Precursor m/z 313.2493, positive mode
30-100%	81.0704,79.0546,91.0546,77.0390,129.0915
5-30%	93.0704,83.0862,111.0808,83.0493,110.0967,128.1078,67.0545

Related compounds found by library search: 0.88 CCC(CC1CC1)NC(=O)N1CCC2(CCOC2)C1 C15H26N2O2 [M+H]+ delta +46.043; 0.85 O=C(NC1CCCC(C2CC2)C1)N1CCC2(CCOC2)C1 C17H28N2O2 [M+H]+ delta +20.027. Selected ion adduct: [M+H]+. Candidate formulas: C17H32N2O3 (+2.3 ppm), C15H29FN6 (-5.6 ppm), C17H32F4 (-6.4 ppm), C10H29FN8O2 (+7.3 ppm), C12H30F2N6O (-9.3 ppm). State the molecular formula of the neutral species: C17H32N2O3. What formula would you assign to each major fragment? 129.0915 C7H13O2+, 91.0546 C7H7+, 81.0704 C6H9+, 79.0546 C6H7+, 77.0390 C6H5+. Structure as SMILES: C(NC(=O)NCC1(CO)CCOCC1)C1(CC)CCCCC1. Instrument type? Bruker timsTOF Pro 2. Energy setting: 60 eV. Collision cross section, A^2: 182.8.
